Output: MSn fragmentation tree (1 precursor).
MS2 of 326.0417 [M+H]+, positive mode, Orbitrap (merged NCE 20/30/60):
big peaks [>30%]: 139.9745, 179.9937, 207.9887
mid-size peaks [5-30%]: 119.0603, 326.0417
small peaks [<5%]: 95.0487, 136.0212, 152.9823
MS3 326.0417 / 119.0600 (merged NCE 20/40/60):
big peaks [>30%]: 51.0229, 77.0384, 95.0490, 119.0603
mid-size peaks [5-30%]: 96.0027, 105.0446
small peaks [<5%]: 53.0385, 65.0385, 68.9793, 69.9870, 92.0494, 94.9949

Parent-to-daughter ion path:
C16H12N3OS2+, minus C9H5NOS2 gives C7H7N2+
Q: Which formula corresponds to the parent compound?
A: C16H11N3OS2
Q: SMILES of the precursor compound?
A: c1ccc(-c2noc(Cc3nc(-c4cccs4)cs3)n2)cc1
